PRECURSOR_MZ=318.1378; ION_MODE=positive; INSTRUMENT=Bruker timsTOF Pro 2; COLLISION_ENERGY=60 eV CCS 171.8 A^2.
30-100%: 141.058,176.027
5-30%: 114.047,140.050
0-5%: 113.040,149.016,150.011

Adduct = [M+H]+
Precursor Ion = C17H21ClN3O+
Formula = C17H20ClN3O
Groups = amide; tertiary amine; benzene ring; pyridine; pyrrolidine; aryl chloride
Name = 1-[(5-chloroquinolin-8-yl)methyl]-N,N-dimethylpyrrolidine-3-carboxamide
Smiles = C1CN(Cc2ccc(Cl)c3cccnc23)CC1C(=O)N(C)C
